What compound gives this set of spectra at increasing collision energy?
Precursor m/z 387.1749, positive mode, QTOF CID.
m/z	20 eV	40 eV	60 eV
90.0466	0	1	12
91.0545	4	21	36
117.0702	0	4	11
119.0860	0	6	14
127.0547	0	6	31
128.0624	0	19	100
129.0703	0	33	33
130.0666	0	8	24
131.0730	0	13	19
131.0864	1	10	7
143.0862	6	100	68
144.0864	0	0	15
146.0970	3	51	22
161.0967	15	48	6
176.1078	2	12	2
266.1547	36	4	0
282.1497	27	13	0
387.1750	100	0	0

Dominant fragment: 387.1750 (C21H27N2O3S+) at low energy, 128.0624 (C10H8+) at high energy.
Precursor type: [M+H]+
Neutral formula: C21H26N2O3S
In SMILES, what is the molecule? O=S(=O)(NC1CC1)c1ccc(CNC(=O)c2ccccc2CC(C)C)cc1
